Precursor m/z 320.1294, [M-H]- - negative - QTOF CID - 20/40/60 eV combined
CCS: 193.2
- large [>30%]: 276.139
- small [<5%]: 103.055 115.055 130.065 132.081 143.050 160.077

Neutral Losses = CO2 (carbon dioxide) to 276.139
Formula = C20H19NO3
Groups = carboxylic acid, amide, benzene ring
Smiles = O=C(O)C1CN(C(=O)C2Cc3ccccc3C2)Cc2ccccc21
